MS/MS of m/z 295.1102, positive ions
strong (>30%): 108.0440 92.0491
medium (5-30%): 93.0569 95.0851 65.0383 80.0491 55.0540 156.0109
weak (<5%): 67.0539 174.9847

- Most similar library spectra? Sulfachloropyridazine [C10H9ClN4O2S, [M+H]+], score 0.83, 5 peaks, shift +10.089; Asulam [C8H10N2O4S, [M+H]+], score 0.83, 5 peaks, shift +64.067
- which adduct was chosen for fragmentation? [M+H]+
- What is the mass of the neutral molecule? 294.1038
- Candidate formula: C14H18N2O3S
- Fragment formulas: 156.0109 C6H6NO2S+, 108.0440 C6H6NO+, 95.0851 C7H11+, 93.0569 C6H7N+, 92.0491 C6H6N+, 80.0491 C5H6N+, 65.0383 C5H5+, 55.0540 C4H7+
- Compute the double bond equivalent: 7
- Please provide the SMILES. O=C(NS(=O)(=O)Cc1cccnc1)C1CCC2CC2C1
- MS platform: Orbitrap ID-X
- Energy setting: NCE 60%
